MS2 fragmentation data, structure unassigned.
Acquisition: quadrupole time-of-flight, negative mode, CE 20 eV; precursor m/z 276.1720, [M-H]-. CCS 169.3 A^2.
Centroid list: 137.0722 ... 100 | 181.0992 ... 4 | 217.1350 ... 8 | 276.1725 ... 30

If [M-H]- is correct, the neutral compound is 276.1720 + 1.0073 = 277.1793 Da.
Formula: C15H23N3O2, +0.9 ppm, RDBE 6 (one of 8 candidates at 10 ppm).
Identify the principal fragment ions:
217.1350 C13H17N2O-, loss of C2H5NO
181.0992 C9H13N2O2-, loss of C6H9N
137.0722 C7H9N2O-, loss of C8H13NO
Annotated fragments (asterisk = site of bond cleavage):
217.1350 *C1(NC(=O)c2[nH]c(C)cc2C)CCCCC1
181.0992 *C(=O)NC1(CC(N)=O)CCCCC1
137.0722 *NC(=O)c1[nH]c(C)cc1C
Which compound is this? N-[1-(carbamoylmethyl)cyclohexyl]-3,5-dimethyl-1H-pyrrole-2-carboxamide, C15H23N3O2, SMILES Cc1cc(C)c(C(=O)NC2(CC(N)=O)CCCCC2)[nH]1.
Isomers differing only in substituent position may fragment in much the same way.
